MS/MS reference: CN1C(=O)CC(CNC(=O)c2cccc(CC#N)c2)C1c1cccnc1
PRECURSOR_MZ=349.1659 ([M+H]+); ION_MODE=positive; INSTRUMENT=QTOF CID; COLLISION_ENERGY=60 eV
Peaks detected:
mz  intensity  label
80.050  2  C5H6N+
89.039  33  C7H5+
110.060  3  C6H8NO+
116.050  100  C8H6N+
118.065  20  C8H8N+
120.080  2  C8H10N+
130.066  6  C9H8N+
132.081  2  C9H10N+
144.046  41  C9H6NO+
146.060  5  C9H8NO+
